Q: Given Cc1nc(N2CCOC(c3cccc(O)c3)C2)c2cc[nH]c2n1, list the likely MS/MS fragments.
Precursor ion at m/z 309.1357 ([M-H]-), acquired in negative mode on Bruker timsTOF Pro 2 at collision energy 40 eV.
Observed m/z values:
171.0685 999 C9H7N4-
173.0831 654 C9H9N4-
263.0947 648 C15H11N4O-
135.0454 374 C8H7O2-
146.0601 368 C9H8NO-
187.0989 368 C10H11N4-
148.0511 215
105.0456 189
265.1079 134 C15H13N4O-
248.0890 111
147.0679 96 C7H7N4-
132.0556 93 C7H6N3-
159.0679 90 C8H7N4-
157.0496 83
248.0825 83 C15H10N3O-
107.0487 70 C7H7O-
116.0253 53 C6H2N3-
250.1015 51
291.1284 48
CCS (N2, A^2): 168.2
